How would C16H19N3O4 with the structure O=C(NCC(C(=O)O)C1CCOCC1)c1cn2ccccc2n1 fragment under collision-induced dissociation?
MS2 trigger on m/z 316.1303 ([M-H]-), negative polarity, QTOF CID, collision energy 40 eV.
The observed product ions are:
117.045 [314] (C7H5N2-)
143.071 [145] (C7H11O3-)
160.051 [999] (C8H6N3O-)
316.131 [22] (C16H18N3O4-)
